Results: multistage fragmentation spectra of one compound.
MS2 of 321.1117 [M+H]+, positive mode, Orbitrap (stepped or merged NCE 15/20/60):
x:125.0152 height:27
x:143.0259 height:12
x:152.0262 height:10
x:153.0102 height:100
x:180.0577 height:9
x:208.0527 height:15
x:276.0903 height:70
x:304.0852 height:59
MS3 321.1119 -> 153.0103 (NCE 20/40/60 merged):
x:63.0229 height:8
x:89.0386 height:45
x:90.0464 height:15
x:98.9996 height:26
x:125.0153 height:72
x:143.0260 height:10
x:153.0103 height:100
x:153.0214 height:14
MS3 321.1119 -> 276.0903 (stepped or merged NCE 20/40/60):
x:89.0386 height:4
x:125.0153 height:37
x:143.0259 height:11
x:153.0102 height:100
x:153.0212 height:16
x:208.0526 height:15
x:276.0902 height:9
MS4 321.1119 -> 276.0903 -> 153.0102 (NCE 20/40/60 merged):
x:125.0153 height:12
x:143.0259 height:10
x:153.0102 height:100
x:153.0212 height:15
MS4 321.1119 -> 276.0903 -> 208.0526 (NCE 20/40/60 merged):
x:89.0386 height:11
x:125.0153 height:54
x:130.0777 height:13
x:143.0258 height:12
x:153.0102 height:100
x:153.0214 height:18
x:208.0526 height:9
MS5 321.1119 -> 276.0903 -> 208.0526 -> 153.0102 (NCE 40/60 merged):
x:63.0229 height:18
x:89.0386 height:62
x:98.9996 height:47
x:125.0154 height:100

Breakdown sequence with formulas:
C15H18ClN4O2+ -(C7H12N4O)-> C8H6ClO+
C15H18ClN4O2+ -(CH3NO)-> C14H15ClN3O+ -(C6H9N3)-> C8H6ClO+
C15H18ClN4O2+ -(CH3NO)-> C14H15ClN3O+ -(C3H4N2)-> C11H11ClNO+ -(C3H5N)-> C8H6ClO+
Q: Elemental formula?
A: C15H17ClN4O2
Q: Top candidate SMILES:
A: Cc1cc(C(=O)NC(C)(Cn2cccn2)C(N)=O)ccc1Cl
